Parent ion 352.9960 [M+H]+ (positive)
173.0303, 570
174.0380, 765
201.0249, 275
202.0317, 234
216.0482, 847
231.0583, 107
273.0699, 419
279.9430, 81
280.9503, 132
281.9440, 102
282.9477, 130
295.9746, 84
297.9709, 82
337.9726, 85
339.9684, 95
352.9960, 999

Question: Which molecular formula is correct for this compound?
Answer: C14H13BrN2O2S
Question: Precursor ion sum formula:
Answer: C14H14BrN2O2S+
Question: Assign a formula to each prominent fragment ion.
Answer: 337.9726 C13H11BrN2O2S+, 295.9746 C12H11BrNOS+, 280.9503 C11H8BrNOS+, 279.9430 C11H7BrNOS+, 273.0699 C14H13N2O2S+, 231.0583 C12H11N2OS+, 216.0482 C12H10NOS+
Question: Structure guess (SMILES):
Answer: CNC(=O)c1cnc(C=Cc2ccc(OC)c(Br)c2)s1
Question: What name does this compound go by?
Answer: 2-[2-(3-bromo-4-methoxyphenyl)ethenyl]-N-methyl-1,3-thiazole-5-carboxamide
Question: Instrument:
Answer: Bruker timsTOF Pro 2
Question: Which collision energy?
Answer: stepped 20/40/60 eV
Question: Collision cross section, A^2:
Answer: 179.6
